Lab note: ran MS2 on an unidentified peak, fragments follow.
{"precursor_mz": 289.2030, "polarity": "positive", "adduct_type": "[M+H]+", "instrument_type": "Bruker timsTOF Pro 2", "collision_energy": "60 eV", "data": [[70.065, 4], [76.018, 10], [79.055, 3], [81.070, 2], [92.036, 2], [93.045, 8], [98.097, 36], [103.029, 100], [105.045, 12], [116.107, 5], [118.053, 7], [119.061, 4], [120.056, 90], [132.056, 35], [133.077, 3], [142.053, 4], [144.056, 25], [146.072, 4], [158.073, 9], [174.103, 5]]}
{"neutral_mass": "288.1950", "precursor_ion": "C16H25N4O+", "fragments": "120.056 C6H6N3+; 103.029 C6H3N2+; 98.097 C6H12N+", "formula": "C16H24N4O", "rdbe": "7", "groups": "tertiary amine; aniline nitrogen; nitrile; pyridine; morpholine", "smiles": "CC1CN(C(C)(C)CNc2ccc(C#N)cn2)CC(C)O1"}
